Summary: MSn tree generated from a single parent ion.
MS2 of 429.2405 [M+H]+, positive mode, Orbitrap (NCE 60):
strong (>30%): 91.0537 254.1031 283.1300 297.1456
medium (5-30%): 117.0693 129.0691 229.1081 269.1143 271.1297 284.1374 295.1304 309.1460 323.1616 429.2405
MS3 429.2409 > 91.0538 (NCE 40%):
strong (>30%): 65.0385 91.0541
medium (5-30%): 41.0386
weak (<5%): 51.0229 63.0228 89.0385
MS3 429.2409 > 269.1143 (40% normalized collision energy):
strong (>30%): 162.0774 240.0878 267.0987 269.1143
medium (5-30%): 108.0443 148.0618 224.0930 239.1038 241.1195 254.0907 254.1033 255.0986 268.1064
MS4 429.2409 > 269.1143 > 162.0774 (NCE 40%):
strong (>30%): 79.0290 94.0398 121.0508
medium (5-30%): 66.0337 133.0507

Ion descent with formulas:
C25H29N6O+ -(C18H22N6O)-> C7H7+
C25H29N6O+ -(C12H16)-> C13H13N6O+ -(C6H5NO)-> C7H8N5+
Formula: C25H28N6O
Smiles: COc1ccc(Nc2nc(N3CCC(Cc4ccccc4)CC3)nc3c2cnn3C)cc1
Name: 6-(4-benzylpiperidin-1-yl)-N-(4-methoxyphenyl)-1-methyl-1H-pyrazolo[3,4-d]pyrimidin-4-amine
